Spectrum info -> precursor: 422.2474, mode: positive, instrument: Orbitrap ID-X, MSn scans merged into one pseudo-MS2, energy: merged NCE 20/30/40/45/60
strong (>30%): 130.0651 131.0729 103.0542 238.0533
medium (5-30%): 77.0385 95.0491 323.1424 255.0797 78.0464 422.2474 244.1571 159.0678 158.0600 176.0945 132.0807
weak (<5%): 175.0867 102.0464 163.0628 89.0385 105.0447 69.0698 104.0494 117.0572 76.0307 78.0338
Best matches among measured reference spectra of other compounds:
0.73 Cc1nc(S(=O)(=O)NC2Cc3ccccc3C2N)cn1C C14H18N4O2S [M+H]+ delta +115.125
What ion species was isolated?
[M+H]+
Candidate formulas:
C22H35N3O3S (+0.5 ppm), C21H37ClFNO4 (+1.4 ppm), C17H30F3N7O2 (-2.8 ppm), C15H32FN9O2S (+4.2 ppm); 31 CHNOPSFCl formulas within 5 ppm
Which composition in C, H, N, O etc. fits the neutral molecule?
C22H35N3O3S
Which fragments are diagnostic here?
77.0385 = phenyl
Which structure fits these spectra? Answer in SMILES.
CC1CCN(C(CNC(=O)c2ccc3c(c2)CCCN3S(C)(=O)=O)C(C)C)CC1
